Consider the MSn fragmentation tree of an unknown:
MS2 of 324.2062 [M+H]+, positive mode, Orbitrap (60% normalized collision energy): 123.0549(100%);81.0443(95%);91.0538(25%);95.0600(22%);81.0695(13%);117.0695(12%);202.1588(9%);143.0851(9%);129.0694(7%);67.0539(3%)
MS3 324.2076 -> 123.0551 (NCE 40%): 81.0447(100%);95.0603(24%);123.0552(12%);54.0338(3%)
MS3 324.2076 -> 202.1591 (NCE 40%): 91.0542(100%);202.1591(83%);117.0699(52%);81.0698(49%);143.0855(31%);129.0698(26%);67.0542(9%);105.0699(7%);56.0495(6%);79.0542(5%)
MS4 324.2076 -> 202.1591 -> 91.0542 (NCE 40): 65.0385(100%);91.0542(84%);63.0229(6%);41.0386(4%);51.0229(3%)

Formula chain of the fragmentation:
C20H26N3O+ -(C14H19N)-> C6H7N2O+
C20H26N3O+ -(C6H6N2O)-> C14H20N+ -(C7H13N)-> C7H7+
Q: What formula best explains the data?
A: C20H25N3O
Q: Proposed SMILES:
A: O=C(CCc1ncc[nH]1)N1C2CCC1CC(Cc1ccccc1)C2
